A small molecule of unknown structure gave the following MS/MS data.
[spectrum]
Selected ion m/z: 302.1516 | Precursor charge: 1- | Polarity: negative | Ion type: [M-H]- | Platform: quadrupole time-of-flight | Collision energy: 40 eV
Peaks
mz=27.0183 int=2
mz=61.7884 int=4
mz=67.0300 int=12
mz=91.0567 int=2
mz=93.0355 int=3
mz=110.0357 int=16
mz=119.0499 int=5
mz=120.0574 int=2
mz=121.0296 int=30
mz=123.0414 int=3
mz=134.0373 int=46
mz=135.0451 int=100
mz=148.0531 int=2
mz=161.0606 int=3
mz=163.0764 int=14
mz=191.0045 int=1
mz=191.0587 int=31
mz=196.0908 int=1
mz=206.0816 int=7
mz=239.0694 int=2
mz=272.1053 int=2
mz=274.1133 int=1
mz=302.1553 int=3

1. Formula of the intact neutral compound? C16H21N3O3
2. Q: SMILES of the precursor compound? CCOc1cc(CCCNC(=O)c2cc[nH]n2)ccc1OC
